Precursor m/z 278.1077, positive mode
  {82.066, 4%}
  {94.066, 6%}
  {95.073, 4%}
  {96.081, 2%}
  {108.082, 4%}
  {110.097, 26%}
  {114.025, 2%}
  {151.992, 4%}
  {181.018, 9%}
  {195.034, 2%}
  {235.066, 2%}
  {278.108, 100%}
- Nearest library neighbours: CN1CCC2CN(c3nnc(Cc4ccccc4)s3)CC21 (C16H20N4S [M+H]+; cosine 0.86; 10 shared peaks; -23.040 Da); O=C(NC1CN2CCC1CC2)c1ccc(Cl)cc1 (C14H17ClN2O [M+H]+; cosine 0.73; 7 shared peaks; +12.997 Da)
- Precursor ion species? [M+H]+
- So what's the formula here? C12H15N5OS
- MS2 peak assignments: 181.018 C6H5N4OS+; 151.992 C5H2N3OS+; 110.097 C7H12N+; 94.066 C6H8N+; 82.066 C5H8N+
- Groups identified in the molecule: tertiary amine, pyrrolidine
- Give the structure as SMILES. n1nc(N2CC3CCN(C)C3C2)sc1-c1ccon1
- MS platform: Bruker timsTOF Pro 2
- Collision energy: stepped 20/40/60 eV
- Collision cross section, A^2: 161.3
